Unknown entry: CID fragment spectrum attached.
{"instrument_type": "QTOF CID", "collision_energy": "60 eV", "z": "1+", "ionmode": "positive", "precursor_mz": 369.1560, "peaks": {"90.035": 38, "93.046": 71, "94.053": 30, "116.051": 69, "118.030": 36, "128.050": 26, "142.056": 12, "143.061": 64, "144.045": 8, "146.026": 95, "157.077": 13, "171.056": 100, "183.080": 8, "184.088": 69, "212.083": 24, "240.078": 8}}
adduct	[M+H]+
formula	C19H20N4O4
smiles	Cc1nccc(C(=O)Nc2cccc(C(=O)N3CCCCC3C(=O)O)c2)n1
